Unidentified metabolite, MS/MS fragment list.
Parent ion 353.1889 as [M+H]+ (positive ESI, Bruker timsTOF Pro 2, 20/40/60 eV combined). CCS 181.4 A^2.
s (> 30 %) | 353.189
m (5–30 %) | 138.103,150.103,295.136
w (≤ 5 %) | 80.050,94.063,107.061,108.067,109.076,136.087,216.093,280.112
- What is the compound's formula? C19H21FN6
- Which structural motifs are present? aniline nitrogen; benzene ring; pyrimidine; aryl fluoride
- Top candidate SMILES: n1c(NCc2cc(C)nc(N(C)C)n2)ncc(C)c1-c1ccccc1F
